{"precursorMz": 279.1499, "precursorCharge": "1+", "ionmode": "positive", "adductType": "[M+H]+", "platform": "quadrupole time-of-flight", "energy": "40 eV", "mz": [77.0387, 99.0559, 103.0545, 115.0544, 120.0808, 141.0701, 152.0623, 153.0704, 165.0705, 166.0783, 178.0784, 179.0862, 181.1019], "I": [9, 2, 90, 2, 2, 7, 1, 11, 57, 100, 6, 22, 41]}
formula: C18H18N2O
smiles: C#CCNC(=O)NC(Cc1ccccc1)c1ccccc1
name: 1-(1,2-diphenylethyl)-3-(prop-2-yn-1-yl)urea
